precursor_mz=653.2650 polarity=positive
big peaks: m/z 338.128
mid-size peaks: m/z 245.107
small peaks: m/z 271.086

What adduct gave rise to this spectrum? [2M+Na]+. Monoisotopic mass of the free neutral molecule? 315.1383. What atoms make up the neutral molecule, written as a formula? C17H18FN3O2. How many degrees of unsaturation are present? 10. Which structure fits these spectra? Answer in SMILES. Cc1cc(F)ccc1N1CCCC(NC(=O)c2ccc[nH]2)C1=O. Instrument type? Bruker timsTOF Pro 2. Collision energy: 40 eV. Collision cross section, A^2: 243.4.
